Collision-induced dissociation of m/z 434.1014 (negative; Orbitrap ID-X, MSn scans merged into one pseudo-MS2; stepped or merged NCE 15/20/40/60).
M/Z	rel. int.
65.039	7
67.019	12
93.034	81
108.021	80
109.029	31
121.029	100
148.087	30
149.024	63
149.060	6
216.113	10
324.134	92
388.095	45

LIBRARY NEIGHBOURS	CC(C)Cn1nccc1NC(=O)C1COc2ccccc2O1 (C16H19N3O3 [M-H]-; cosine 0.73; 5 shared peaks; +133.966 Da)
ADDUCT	[M+HCOO]-
FORMULA	C18H19N3O5S
FRAGMENTS	388.095 C18H18N3O5S-; 324.134 C18H18N3O3-; 149.024 C8H5O3-; 148.087 C8H10N3-; 121.029 C7H5O2-; 109.029 C6H5O2-; 93.034 C6H5O-; 67.019 C4H3O-
SMILES	CC1Oc2ccccc2OC1C(=O)Nc1ccc2c(c1)N(C)S(=O)(=O)N2C
